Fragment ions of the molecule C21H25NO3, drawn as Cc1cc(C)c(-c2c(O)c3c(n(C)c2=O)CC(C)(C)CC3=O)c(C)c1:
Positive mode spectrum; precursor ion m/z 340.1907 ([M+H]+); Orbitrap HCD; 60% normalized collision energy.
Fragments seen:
180.102 100 C10H14NO2+
83.049 74 C5H7O+
133.101 74
124.112 33
198.113 12
284.202 12 C19H26NO+
340.192 11 C21H26NO3+
234.113 10
56.049 7
140.107 7
55.054 5 C4H7+
152.107 5 C9H14NO+
96.081 5
178.050 4 C9H8NO3+
169.101 3
98.059 3
136.039 3 C7H6NO2+
266.191 3 C19H24N+
312.196 3 C20H26NO2+
235.147 2
